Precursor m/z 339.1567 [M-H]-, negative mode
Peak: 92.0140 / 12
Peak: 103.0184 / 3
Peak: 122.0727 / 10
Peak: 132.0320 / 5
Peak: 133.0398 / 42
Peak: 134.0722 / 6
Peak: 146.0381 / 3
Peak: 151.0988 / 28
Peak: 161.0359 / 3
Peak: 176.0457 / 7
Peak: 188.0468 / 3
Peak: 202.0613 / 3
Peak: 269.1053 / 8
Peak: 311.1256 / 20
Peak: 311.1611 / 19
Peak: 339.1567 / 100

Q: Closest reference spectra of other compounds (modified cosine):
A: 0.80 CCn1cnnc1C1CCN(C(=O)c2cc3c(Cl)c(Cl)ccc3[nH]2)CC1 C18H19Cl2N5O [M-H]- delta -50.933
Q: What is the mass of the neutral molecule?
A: 340.1648
Q: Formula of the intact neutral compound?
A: C17H20N6O2
Q: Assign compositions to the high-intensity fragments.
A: 311.1611 C16H19N6O-; 311.1256 C15H15N6O2-; 151.0988 C7H11N4-; 133.0398 C7H5N2O-; 122.0727 C6H8N3-
Q: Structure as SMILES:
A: c1(C2CCN(C(=O)c3cc(-c4ccco4)[nH]n3)CC2)nncn1CC
Q: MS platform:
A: Bruker timsTOF Pro 2
Q: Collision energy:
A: 40 eV
Q: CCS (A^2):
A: 195.4
